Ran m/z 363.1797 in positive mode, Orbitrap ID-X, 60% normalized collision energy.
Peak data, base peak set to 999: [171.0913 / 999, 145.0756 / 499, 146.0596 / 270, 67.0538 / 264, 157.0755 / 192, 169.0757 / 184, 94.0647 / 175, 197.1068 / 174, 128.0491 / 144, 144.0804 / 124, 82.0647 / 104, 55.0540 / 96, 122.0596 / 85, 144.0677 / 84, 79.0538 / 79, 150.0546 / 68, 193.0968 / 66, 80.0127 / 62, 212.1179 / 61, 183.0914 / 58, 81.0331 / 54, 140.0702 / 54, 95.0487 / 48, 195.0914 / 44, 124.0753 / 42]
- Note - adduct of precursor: [M+H]+
- What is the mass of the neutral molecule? 362.1743
- What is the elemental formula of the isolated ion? C21H23N4O2+
- Which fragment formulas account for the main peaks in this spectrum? 171.0913 C11H11N2+; 157.0755 C10H9N2+; 145.0756 C9H9N2+
- State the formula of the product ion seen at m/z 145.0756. C9H9N2+
- Fragment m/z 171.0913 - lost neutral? C10H12N2O2
- From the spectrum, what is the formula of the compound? C21H22N4O2
- Rings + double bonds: 13
- Functional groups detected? amide; aniline nitrogen; benzene ring; pyridine; piperazine
- 2D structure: O=C(c1onc2c1CCCC2)N1CCN(c2ccc3ccccc3n2)CC1
